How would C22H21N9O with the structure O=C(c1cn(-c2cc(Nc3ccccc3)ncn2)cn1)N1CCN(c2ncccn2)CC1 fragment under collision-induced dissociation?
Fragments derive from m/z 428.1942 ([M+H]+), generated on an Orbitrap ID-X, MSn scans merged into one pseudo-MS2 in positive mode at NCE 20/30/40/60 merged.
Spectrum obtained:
77.038	133
116.049	127
119.060	185
143.060	691
237.077	278
264.088	176
282.098	999
428.194	187
